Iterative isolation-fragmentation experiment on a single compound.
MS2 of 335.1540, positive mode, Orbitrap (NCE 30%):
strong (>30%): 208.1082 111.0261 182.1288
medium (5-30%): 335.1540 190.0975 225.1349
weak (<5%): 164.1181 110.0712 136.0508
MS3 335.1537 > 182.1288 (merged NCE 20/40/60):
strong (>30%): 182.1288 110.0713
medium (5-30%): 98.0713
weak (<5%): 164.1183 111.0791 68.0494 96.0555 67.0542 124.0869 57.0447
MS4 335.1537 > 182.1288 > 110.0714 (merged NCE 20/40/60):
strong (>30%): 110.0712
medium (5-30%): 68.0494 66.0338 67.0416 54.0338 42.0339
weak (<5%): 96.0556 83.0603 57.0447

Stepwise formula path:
C16H23N4O2S+ -(C7H7NOS)-> C9H16N3O+ -(C4H8O)-> C5H8N3+
- Precursor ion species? [M+H]+
- Molecular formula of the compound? C16H22N4O2S
- What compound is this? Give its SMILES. CC(NC(=O)Nc1cc(C2CCCOC2)nn1C)c1cccs1
